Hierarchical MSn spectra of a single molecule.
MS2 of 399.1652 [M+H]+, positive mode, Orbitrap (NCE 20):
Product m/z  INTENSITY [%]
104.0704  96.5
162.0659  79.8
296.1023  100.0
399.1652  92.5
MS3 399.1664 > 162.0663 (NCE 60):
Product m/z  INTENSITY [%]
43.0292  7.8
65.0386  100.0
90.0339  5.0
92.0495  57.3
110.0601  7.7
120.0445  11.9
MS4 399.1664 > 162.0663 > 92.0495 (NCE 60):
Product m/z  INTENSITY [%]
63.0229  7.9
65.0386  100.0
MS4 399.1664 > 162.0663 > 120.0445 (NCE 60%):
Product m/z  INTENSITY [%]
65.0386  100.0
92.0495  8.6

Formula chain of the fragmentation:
C20H23N4O5+ -(C12H15NO4)-> C8H8N3O+ -(CH2N2)-> C7H6NO+
1. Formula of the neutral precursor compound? C20H22N4O5
2. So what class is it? Phenylpropanoids and polyketides > Depsides and depsidones
3. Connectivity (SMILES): CN(C)C(=O)COC(=O)Cc1ccc(OC(=O)c2ccc(N=C(N)N)cc2)cc1
4. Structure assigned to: Camostat Mesilate
